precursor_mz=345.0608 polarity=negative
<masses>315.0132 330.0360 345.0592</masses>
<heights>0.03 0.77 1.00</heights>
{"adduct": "[M-H]-", "neutral_mass": "346.0689", "formula": "C17H14O8", "neutral_losses": "CH3 (a methyl radical) to 330.0360", "class": "Phenylpropanoids and polyketides > Flavonoids > O-methylated flavonoids", "groups": "phenol, methoxy, benzene ring", "name": "Axillarin", "smiles": "COc1c(O)cc2oc(-c3ccc(O)c(O)c3)c(OC)c(=O)c2c1O", "reported_from": "Artemisia annua, Iva hayesiana, Iva axillaris, Francoeuria undulata and 55 more", "instrument": "Orbitrap ID-X", "collision_energy": "20% (normalized)"}
